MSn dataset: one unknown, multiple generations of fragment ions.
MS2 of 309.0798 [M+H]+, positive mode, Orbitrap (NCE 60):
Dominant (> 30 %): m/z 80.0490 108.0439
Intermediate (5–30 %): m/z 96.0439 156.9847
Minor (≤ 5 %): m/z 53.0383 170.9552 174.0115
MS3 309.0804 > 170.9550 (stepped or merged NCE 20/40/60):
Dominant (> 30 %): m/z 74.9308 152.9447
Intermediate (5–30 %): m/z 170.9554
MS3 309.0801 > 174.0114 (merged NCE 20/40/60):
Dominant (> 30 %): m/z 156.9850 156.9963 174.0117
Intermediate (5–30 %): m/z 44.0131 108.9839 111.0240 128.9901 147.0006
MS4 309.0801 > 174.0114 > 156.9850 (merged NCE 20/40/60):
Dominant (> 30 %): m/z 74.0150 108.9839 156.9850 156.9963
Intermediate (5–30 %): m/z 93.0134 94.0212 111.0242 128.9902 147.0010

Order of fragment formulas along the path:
C15H15ClFN2O2+ -(C8H9NO)-> C7H6ClFNO+ -(H3N)-> C7H3ClFO+
formula: C15H14ClFN2O2
smiles: CCOc1ncccc1CNC(=O)c1cc(F)ccc1Cl
name: 2-CHLORO-N-[(2-ETHOXYPYRIDIN-3-YL)METHYL]-5-FLUOROBENZAMIDE
